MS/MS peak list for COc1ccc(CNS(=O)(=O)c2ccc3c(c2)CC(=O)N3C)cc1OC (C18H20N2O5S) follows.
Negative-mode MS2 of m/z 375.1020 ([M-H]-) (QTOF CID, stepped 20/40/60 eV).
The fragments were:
375.103	999
239.050	533
238.040	22
224.026	358
160.065	287
145.053	499
145.041	330
Collision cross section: 183.1
